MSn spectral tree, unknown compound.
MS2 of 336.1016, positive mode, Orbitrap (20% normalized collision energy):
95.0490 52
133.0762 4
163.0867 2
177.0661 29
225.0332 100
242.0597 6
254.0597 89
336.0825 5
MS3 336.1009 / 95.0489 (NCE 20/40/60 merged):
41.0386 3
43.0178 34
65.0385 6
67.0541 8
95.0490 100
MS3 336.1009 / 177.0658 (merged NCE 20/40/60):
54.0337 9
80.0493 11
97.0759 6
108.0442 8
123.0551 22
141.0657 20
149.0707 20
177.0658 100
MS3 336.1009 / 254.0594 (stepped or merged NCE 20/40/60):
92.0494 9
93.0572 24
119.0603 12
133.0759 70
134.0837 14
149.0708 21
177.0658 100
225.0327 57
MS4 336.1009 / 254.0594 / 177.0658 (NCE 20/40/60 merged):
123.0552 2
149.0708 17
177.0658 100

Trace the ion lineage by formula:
C15H18N3O4S+, minus C9H11N3O3S gives C6H7O+
C15H18N3O4S+, minus C5H6O gives C10H12N3O3S+
1. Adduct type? [M+H]+
2. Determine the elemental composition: C15H17N3O4S
3. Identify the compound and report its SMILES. Cc1ccc(CNS(=O)(=O)c2ccc(-c3n[nH]c(C)c3C)o2)o1
4. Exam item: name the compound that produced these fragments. 5-(3,4-DIMETHYL-1H-PYRAZOL-5-YL)-N-[(5-METHYLFURAN-2-YL)METHYL]FURAN-2-SULFONAMIDE
